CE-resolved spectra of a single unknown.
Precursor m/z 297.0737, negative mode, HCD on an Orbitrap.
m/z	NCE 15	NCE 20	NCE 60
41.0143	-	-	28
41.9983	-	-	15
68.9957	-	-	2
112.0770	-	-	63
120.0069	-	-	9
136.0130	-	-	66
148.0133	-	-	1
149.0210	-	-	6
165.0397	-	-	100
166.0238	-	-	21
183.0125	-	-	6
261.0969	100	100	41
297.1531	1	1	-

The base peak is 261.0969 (C10H12F3N4O-) when the collision energy is low and 165.0397 (C4H4F3N4-) when it is high.
In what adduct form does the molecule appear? [M+Cl]-
Give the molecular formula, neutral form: C10H13F3N4O
Deduced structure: O=C(NCc1nc(C(F)(F)F)n[nH]1)C1CCCC1
